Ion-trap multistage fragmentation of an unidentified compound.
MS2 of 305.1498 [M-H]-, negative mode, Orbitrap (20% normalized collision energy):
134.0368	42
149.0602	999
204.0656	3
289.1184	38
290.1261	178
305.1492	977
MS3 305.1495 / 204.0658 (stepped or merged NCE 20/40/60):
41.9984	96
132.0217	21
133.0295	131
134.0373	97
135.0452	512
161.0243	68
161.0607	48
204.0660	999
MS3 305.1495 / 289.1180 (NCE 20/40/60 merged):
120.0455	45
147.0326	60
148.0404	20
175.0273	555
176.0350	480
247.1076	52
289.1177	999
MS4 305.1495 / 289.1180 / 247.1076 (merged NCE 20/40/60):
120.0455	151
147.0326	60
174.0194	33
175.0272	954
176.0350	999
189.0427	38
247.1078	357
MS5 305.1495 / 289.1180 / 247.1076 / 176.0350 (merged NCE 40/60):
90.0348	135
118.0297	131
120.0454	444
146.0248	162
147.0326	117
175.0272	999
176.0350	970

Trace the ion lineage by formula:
C16H21N2O4-, minus C5H11NO gives C11H10NO3-
C16H21N2O4-, minus CH4 gives C15H17N2O4-, minus C2H2O gives C13H15N2O3-, minus C4H9N gives C9H6NO3-
{"formula": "C16H22N2O4", "smiles": "COc1cc(C=CC(=O)NCCCCNC(C)=O)ccc1O"}
